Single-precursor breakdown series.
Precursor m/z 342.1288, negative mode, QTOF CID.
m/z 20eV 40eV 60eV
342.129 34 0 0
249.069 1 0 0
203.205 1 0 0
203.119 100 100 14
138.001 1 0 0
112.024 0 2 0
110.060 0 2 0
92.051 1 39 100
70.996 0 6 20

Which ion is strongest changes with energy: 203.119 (C12H15N2O-) at the low end, 92.051 (C6H6N-) at the high end.
Adduct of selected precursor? [M-H]-. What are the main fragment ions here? 203.119 C12H15N2O-; 92.051 C6H6N-. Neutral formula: C18H21N3O2S. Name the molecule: 1-[2-(2-methyl-1,3-thiazol-4-yl)acetyl]-N-phenylpiperidine-4-carboxamide. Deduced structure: Cc1nc(CC(=O)N2CCC(C(=O)Nc3ccccc3)CC2)cs1.
